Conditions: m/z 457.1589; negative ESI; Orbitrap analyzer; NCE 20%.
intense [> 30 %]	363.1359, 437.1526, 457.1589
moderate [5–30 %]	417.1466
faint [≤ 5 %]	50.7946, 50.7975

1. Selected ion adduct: [M-H]-
2. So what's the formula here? C22H21F3N6O2
3. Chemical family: Anilides
4. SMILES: FC(F)(F)c1cnc(Nc2cc(OC)ncc2C)nc1Nc1ccc(C)cc1NC(=O)C=C
